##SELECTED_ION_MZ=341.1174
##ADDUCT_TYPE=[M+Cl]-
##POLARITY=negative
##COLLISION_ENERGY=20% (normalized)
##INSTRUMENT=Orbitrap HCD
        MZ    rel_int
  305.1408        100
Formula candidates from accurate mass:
C18H18N4O (-0.2 ppm), C8H16F2N10O (+1.1 ppm), C13H18F4N4 (+4.0 ppm); 15 CHNOPSFCl formulas within 5 ppm
Which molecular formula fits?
C18H18N4O
Give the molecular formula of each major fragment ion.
305.1408 C18H17N4O-
SMILES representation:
Cc1ccc(C)c(C(=O)Nc2ccc(-n3ccnc3C)nc2)c1
